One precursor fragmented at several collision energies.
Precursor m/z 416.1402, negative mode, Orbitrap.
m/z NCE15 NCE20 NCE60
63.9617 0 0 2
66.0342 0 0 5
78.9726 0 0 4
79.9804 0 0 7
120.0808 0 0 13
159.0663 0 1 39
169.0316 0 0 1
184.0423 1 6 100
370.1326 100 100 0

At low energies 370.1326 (C18H20N5O2S-) dominates the spectrum; 184.0423 (C6H8N4OS-) does so at high energies.
1. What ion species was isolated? [M+HCOO]-
2. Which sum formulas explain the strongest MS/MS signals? 370.1326 C18H20N5O2S-; 184.0423 C6H8N4OS-
3. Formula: C18H21N5O2S
4. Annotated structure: Cc1ccc(C)c(S(=O)(=O)NCCNc2ccc(-n3cccc3)nn2)c1
